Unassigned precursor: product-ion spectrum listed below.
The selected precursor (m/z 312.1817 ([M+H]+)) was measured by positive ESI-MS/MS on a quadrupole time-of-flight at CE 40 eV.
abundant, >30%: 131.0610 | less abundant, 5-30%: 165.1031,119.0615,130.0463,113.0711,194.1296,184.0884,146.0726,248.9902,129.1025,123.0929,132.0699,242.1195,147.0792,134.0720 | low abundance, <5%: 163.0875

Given [M+H]+, one obtains M = 312.1817 - 1.0073 = 311.1744 Da.
Candidates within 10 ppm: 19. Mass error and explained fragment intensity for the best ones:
C17H21N5O -0.6 ppm, 91%
C9H23ClFN9 -1.5 ppm, 30%
C14H22FN5O2 -4.3 ppm, 88%
C15H26N3O2P -5.9 ppm, 86%
C16H26ClN3O -6.5 ppm, 42%
C17H21N5O accounts for the largest share of fragment intensity and is selected (-0.6 ppm, RDBE 10).
So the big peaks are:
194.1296 C10H16N3O+, loss of C7H6N2
165.1031 C9H13N2O+, loss of C8H9N3
131.0610 C8H7N2+, loss of C9H15N3O
119.0615 C7H7N2+, loss of C10H15N3O
113.0711 C5H9N2O+, loss of C12H13N3
Matched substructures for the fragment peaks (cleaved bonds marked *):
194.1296 *CNC1CCCOC1c1nccn1C
165.1031 *C1CCCOC1c1nccn1C
131.0610 *Cc1cccc2nccn12
119.0615 *c1cccc2nccn12
Compound: Cn1ccnc1C1OCCCC1NCc1cccc2nccn12; Formula: C17H21N5O
